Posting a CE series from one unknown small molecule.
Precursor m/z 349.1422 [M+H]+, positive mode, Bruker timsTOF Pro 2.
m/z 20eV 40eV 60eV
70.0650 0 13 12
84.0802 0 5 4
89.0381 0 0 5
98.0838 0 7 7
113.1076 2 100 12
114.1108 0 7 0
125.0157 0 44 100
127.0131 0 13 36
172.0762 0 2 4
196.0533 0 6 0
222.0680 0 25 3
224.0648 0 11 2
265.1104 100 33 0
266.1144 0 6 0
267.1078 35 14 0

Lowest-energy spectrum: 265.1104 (C14H18ClN2O+) on top. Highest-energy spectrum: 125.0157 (C7H6Cl+) on top.
Anyone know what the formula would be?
C17H21ClN4O2
Structure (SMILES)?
C(C(=O)N1CCN(C(C)c2nc(C)no2)CC1)c1ccccc1Cl
